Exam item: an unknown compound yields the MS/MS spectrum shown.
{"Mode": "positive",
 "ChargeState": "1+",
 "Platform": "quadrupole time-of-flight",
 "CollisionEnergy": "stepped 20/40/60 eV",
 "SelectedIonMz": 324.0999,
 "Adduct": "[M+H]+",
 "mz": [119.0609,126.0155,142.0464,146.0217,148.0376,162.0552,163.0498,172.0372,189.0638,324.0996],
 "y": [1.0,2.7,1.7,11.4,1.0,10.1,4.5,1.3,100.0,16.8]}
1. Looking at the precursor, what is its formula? C12H17F3N3O2S+
2. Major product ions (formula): 189.0638 C8H8F3N2+; 146.0217 C6H3F3N+
3. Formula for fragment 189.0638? C8H8F3N2+
4. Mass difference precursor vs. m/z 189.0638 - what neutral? C4H9NO2S
5. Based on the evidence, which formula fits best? C12H16F3N3O2S
6. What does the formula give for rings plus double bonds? 5
7. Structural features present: sulfone; tertiary amine; pyridine; trifluoromethyl
8. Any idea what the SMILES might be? O=S1(=O)CCN(CCNc2ccc(C(F)(F)F)cn2)CC1
